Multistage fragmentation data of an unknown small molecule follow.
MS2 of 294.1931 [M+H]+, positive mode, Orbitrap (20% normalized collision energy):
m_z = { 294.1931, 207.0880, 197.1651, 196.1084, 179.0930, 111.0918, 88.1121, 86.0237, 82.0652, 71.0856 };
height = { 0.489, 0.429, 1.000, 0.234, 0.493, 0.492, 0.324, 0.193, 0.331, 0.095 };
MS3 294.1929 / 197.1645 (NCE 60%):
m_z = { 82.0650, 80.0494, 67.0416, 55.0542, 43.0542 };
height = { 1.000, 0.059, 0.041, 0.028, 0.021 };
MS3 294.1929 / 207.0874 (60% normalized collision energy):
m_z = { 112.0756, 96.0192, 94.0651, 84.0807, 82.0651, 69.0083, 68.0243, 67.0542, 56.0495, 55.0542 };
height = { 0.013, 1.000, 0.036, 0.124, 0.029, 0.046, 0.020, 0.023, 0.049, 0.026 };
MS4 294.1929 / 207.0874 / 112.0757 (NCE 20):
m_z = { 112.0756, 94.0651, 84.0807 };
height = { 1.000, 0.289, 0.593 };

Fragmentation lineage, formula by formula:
C14H24N5O2+, minus C3H3N3O gives C11H21N2O+
C14H24N5O2+, minus C5H13N gives C9H11N4O2+, minus C3HN3O gives C6H10NO+
formula	C14H23N5O2
smiles	C(C)(NC(=O)C1CCN(C(=O)c2cn[nH]n2)CC1)C(C)C
